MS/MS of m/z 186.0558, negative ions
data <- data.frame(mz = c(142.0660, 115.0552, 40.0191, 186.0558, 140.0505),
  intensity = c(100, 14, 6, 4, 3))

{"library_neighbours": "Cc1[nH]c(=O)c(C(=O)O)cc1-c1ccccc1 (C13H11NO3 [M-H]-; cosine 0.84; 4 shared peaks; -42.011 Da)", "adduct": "[M-H]-", "neutral_mass": "187.0633", "formula": "C11H9NO2", "precursor_ion": "C11H8NO2-", "groups": "carboxylic acid, benzene ring", "smiles": "O=C(O)c1ccc(-c2ccccc2)[nH]1", "name": "5-Phenyl-1H-pyrrole-2-carboxylic acid", "instrument": "Orbitrap ID-X, MSn scans merged into one pseudo-MS2", "collision_energy": "merged NCE 20/30/40/60"}
